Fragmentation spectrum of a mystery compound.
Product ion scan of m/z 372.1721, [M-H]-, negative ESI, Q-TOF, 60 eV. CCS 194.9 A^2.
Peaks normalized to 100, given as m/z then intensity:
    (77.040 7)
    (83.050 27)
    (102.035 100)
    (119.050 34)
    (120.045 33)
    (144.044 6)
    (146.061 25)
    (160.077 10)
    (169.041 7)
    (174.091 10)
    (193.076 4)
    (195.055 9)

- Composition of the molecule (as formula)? C23H23N3O2
- SMILES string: N#Cc1ccc(C2(NC(=O)C3CCN(C(=O)c4ccccc4)C3)CCC2)cc1
